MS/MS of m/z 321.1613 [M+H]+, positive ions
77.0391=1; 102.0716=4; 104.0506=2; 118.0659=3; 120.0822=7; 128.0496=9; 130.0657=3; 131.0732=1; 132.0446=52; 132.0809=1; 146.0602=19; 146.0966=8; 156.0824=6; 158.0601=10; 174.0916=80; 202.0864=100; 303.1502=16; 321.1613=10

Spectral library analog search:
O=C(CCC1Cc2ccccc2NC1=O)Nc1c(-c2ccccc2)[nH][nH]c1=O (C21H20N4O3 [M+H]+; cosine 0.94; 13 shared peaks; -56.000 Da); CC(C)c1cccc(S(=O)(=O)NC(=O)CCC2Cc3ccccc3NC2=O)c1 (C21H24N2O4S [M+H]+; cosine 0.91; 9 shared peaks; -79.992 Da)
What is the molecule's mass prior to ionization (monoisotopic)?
320.1536
Which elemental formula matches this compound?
C17H21FN2O3
Label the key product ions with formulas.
303.1502 C17H20FN2O2+, 202.0864 C12H12NO2+, 174.0916 C11H12NO+, 158.0601 C10H8NO+, 146.0966 C10H12N+, 146.0602 C9H8NO+, 132.0446 C8H6NO+, 128.0496 C9H6N+
Total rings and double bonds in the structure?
8
Can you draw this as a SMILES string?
O=C1Nc2ccccc2CC1CCC(=O)N1CC(F)CC1CO
Can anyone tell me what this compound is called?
3-{3-[(2S,4S)-4-fluoro-2-(hydroxymethyl)pyrrolidin-1-yl]-3-oxopropyl}-1,2,3,4-tetrahydroquinolin-2-one
Instrument:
Bruker timsTOF Pro 2
Collision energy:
20/40/60 eV combined
CCS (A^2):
172.0
